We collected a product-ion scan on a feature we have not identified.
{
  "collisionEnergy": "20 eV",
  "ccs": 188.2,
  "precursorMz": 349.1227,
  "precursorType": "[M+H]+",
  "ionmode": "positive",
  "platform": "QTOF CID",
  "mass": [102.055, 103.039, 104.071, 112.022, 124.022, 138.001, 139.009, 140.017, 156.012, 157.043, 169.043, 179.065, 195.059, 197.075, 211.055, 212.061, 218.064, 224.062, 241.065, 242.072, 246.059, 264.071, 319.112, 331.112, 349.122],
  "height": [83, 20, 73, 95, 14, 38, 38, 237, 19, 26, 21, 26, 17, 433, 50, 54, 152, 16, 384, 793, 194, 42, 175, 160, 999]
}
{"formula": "C17H20N2O4S", "smiles": "Cc1ccc(OCc2nc(CC(=O)NCC3COCO3)cs2)cc1"}
